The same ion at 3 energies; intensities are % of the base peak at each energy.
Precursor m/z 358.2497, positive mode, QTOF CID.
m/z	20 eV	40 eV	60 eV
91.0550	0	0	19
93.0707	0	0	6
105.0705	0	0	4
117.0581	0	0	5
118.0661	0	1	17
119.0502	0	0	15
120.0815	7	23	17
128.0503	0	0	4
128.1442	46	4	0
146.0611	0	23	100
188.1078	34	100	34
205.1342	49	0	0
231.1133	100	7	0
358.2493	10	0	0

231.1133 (C13H15N2O2+) is most intense at low collision energy but is overtaken by 146.0611 (C9H8NO+) at high collision energy.
1. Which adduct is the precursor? [M+H]+
2. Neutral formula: C21H31N3O2
3. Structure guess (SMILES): CC1CCC(NC(=O)NCCCC(=O)N2Cc3ccccc3C2)CC1C
